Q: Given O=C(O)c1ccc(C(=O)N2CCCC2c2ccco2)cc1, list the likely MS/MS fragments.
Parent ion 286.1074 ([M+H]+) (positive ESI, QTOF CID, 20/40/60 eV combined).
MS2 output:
149.024 (100, C8H5O3+), 218.082 (17, C12H12NO3+), 121.030 (17, C7H5O2+), 121.066 (15, C8H9O+), 91.055 (9, C7H7+), 93.071 (7, C7H9+), 103.055 (7, C8H7+), 77.039 (6, C6H5+)
